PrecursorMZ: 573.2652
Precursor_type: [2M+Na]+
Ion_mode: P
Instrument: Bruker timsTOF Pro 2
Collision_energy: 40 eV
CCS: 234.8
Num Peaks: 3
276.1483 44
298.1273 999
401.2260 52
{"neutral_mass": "275.1382", "formula": "C13H17N5O2", "rdbe": "8"}
